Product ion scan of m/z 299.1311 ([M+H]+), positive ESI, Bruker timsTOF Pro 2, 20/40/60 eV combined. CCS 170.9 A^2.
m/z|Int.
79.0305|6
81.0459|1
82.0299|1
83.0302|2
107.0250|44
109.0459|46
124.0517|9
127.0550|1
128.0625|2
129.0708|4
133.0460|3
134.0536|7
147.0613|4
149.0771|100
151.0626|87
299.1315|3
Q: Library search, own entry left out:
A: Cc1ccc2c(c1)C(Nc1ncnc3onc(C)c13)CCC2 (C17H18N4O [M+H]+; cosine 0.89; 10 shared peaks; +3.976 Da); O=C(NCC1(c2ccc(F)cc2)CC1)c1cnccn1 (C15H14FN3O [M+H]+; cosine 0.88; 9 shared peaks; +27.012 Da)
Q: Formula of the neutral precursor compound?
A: C16H15FN4O
Q: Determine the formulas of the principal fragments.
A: 151.0626 C6H7N4O+, 149.0771 C10H10F+, 109.0459 C7H6F+
Q: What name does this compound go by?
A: N-(6-fluoro-1,2,3,4-tetrahydronaphthalen-1-yl)-3-methyl-[1,2]oxazolo[5,4-d]pyrimidin-4-amine
Q: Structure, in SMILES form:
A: Cc1noc2ncnc(NC3CCCc4cc(F)ccc43)c12
